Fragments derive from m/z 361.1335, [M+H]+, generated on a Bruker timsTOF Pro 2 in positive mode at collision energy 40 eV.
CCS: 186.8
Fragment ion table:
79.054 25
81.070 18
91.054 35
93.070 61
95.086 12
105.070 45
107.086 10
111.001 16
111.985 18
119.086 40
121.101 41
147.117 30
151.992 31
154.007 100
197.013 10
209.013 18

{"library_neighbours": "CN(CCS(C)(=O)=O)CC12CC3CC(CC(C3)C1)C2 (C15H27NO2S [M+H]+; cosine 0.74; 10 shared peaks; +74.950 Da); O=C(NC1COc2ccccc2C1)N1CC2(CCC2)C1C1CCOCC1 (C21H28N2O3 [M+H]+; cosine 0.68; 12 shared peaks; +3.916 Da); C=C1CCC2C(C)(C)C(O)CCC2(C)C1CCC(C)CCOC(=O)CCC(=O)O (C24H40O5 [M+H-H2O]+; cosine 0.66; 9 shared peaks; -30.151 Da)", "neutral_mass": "360.1256", "formula": "C17H20N4O3S", "fragments": "154.007 C5H4N3OS+; 105.070 C8H9+; 93.070 C7H9+", "groups": "amide, thiazole", "smiles": "O=C(c1nnc(-c2cscn2)o1)N1CC2(CCC2)C1C1CCOCC1"}
